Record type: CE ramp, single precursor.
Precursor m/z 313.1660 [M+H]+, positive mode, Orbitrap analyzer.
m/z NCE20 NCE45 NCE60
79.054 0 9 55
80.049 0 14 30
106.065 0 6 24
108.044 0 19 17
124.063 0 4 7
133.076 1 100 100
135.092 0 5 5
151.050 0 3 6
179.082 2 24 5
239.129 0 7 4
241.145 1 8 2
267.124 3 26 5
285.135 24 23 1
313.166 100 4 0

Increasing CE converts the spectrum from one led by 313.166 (C17H21N4O2+) to one led by 133.076 (C8H9N2+).
Q: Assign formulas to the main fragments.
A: 285.135 C15H17N4O2+; 267.124 C15H15N4O+; 179.082 C9H11N2O2+; 133.076 C8H9N2+; 108.044 C6H6NO+; 106.065 C7H8N+; 80.049 C5H6N+
Q: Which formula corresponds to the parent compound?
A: C17H20N4O2
Q: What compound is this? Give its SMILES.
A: CCOc1cc(CNC(=O)c2ncnc3c2CCCC3)ccn1
Q: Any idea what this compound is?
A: N-[(2-Ethoxypyridin-4-yl)methyl]-5,6,7,8-tetrahydroquinazoline-4-carboxamide
